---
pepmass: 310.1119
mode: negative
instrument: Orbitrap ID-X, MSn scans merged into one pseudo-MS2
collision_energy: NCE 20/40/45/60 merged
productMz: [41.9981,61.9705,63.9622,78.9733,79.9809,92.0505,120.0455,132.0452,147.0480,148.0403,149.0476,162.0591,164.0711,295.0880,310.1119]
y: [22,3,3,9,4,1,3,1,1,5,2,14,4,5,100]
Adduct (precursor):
[M-H]-
What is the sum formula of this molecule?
C15H21NO4S
Annotated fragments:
295.0880 C14H17NO4S-; 164.0711 C9H10NO2-; 162.0591 C6H12NO2S-; 148.0403 C8H6NO2-; 79.9809 H2NO2S-; 78.9733 HNO2S-; 41.9981 CNO-
Identify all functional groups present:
amide; methoxy; sulfonamide; benzene ring
SMILES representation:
COc1ccc(C(=O)NS(=O)(=O)C2CCCCC2)c(C)c1
